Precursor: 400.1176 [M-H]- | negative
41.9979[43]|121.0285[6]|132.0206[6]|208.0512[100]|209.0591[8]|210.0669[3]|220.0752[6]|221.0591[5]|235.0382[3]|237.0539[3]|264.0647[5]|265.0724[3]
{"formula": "C24H19NO5", "fragments": "209.0591 C14H9O2-, 208.0512 C14H8O2-, 41.9979 CNO-", "diagnostic_ions": "41.9979 = cyanate", "smiles": "O=C(O)CNC(=O)c1c(-c2ccccc2)oc2ccc(OCc3ccccc3)cc12", "instrument": "Orbitrap ID-X", "collision_energy": "NCE 60"}
